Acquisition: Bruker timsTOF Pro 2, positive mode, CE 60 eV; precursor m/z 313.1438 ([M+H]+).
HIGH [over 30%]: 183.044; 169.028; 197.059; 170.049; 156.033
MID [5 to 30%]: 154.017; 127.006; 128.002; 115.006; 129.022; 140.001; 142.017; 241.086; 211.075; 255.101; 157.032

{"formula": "C14H21ClN4O2", "smiles": "Clc1cnc(N2CCCOCC2)nc1N1CCCOCC1"}
